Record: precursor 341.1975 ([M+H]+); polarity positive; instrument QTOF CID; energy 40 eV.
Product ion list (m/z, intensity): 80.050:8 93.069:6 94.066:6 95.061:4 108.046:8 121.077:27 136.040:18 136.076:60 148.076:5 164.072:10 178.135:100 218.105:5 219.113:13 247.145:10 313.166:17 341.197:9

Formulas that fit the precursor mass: C19H24N4O2 (+0.9 ppm), C9H25FN10OS (-4.5 ppm), C18H28O6 (+4.8 ppm), C15H32O6S (-5.1 ppm), C11H25FN6O5 (+9.3 ppm); 38 CHNOPSFCl formulas within 10 ppm
Formula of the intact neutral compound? C19H24N4O2
Assigned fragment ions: 313.166 C17H21N4O2+, 247.145 C14H19N2O2+, 219.113 C12H15N2O2+, 178.135 C10H16N3+, 164.072 C9H10NO2+, 136.076 C8H10NO+, 136.040 C7H6NO2+, 121.077 C7H9N2+
Report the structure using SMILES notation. CCOc1cccc(CC(=O)N2CCN(c3ccncc3)C(C)C2)n1
Compound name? 2-(6-ethoxypyridin-2-yl)-1-[3-methyl-4-(pyridin-4-yl)piperazin-1-yl]ethan-1-one
